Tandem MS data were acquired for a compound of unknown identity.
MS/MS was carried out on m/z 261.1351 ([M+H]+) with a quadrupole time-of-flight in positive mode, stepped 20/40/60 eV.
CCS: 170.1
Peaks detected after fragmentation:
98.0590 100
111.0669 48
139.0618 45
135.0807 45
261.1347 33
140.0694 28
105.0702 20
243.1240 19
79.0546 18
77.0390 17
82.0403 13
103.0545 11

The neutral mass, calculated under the [M+H]+ assumption, is 261.1351 - 1.0073 = 260.1278 Da.
Neutral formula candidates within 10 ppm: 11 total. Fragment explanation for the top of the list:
C13H16N4O2 +1.9 ppm, 100%
C10H17FN4O3 -2.5 ppm, 97%
C13H24OS2 +3.7 ppm, 23%
C11H21N2O3P -4.4 ppm, 28%
C8H17ClN8 +5.2 ppm, 92%
Fragments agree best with C13H16N4O2, which has 8 rings plus double bonds and a +1.9 ppm error.
Taking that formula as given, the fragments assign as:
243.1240 C13H15N4O+, loss of water (H2O)
139.0618 C5H7N4O+, loss of C8H10O
135.0807 C9H11O+, loss of C4H6N4O
111.0669 C4H7N4+, loss of C9H10O2
105.0702 C8H9+, loss of C5H8N4O2
103.0545 C8H7+, loss of C5H10N4O2
82.0403 C3H4N3+, loss of C10H13NO2
79.0546 C6H7+, loss of C7H10N4O2
77.0390 C6H5+, loss of C7H12N4O2; phenyl
Structural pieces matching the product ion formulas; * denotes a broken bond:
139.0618 *CC(=O)Nc1n[nH]c(C)n1
135.0807 *COc1ccc(CC)cc1
105.0702 *c1ccc(CC)cc1
103.0545 *c1ccc(CC)cc1
Solution: 2-(4-ethylphenoxy)-N-(5-methyl-1H-1,2,4-triazol-3-yl)acetamide (C13H16N4O2), SMILES CCc1ccc(OCC(=O)Nc2n[nH]c(C)n2)cc1.
